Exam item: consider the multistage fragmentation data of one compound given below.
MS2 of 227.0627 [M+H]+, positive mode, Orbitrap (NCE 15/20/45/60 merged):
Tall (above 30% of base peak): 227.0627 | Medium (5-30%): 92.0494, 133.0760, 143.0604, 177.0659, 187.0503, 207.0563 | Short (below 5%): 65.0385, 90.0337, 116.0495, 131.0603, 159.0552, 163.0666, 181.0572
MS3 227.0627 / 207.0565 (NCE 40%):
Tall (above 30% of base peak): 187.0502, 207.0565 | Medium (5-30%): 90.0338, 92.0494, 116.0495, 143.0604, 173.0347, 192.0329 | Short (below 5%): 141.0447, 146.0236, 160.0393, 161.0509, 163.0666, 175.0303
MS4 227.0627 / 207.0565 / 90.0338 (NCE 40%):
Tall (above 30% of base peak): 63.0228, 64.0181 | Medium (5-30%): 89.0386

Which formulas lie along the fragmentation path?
C10H9F2N2O2+, minus FH gives C10H8FN2O2+
formula: C10H8F2N2O2
smiles: Cn1c(C(F)F)nc2cc(C(=O)O)ccc21
